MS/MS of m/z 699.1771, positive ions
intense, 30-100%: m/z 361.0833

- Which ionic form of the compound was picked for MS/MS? [2M+Na]+
- exact_mass_neutral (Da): 338.0936
- Provide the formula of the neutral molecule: C15H18N2O5S
- Instrument: Bruker timsTOF Pro 2
- Which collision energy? stepped 20/40/60 eV
- Collision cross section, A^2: 226.1
